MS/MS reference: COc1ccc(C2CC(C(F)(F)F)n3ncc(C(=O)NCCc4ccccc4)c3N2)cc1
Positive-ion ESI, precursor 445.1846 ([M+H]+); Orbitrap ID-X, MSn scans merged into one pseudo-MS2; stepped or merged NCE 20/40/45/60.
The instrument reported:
103.054  12 C8H7+; 105.070  10 C8H9+; 120.019  17 C5H2N3O+; 131.049  17 C9H7O+; 146.072  15; 151.035  19; 152.043  7; 164.043  7 C5H5F3N3+; 180.038  24; 195.062  13 C11H9F2O+; 215.068  100 C11H10F3O+; 228.077  59 C12H10N3O2+; 246.087  9; 324.096  44 C15H13F3N3O2+; 349.166  8 C20H21N4O2+; 445.184  63 C23H24F3N4O2+
